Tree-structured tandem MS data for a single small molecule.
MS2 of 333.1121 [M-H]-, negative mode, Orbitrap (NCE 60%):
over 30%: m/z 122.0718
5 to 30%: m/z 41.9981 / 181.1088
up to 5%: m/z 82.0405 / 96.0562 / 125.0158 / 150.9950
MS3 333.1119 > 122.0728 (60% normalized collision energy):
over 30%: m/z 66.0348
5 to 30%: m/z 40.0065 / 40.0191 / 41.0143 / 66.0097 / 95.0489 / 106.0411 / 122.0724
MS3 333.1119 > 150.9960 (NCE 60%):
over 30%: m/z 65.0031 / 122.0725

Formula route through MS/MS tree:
C16H18ClN4O2- -(C10H10ClNO2)-> C6H8N3-
C16H18ClN4O2- -(C8H14N4O)-> C8H4ClO-
Which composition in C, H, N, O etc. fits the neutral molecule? C16H19ClN4O2. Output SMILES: Cc1nc(C2CCC(CNC(=O)Cc3ccccc3Cl)O2)n[nH]1.
